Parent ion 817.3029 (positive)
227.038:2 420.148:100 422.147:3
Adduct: [2M+Na]+
Neutral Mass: 397.1572
Formula: C20H23N5O2S
Precursor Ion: C40H46N10NaO4S2+
Instrument: Bruker timsTOF Pro 2
Collision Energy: stepped 20/40/60 eV
Ccs: 280.6
